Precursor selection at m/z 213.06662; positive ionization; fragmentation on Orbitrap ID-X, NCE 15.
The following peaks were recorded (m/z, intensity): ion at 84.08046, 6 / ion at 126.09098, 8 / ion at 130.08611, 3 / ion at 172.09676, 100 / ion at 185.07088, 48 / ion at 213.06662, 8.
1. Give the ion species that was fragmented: [M+H-H2O]+
2. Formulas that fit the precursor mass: C7H13F3N2OS (-0.7 ppm), C12H10N2O3 (+3.3 ppm), C11H15ClO3 (-4.6 ppm); 9 CHNOPSFCl formulas within 5 ppm
3. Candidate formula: C12H10N2O3
4. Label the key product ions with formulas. 185.07088 C11H9N2O+
5. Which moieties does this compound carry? carboxylic acid, benzene ring
6. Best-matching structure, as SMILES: O=C(O)Cn1nc(-c2ccccc2)ccc1=O
